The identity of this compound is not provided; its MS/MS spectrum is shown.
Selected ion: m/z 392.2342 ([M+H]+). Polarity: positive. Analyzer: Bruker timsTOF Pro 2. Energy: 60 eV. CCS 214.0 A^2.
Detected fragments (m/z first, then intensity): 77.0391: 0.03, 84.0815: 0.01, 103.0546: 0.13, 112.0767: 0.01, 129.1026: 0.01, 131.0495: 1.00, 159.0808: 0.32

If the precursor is [M+H]+, then M = 392.2342 - 1.0073 = 391.2269 Da.
Of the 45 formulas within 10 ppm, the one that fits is C24H29N3O2 (+2.4 ppm, RDBE 12).
Peak-by-peak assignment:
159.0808 C11H11O+, loss of C13H19N3O
131.0495 C9H7O+, loss of C15H23N3O
103.0546 C8H7+, loss of C16H23N3O2
Bond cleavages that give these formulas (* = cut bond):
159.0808 *C(=O)c1ccc(C2CCC2)cc1
Hit: 1-{[4-(4-cyclobutylbenzamido)phenyl]methyl}piperidine-3-carboxamide, C24H29N3O2, NC(=O)C1CCCN(Cc2ccc(NC(=O)c3ccc(C4CCC4)cc3)cc2)C1
Heads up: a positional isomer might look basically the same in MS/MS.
